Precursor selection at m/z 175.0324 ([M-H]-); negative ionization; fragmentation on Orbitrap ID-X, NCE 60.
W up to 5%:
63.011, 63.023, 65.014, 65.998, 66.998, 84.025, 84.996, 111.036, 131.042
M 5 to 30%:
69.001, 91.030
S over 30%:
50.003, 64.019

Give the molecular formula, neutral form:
C6H6F2N2O2
Please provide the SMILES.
Cn1ncc(C(=O)O)c1C(F)F
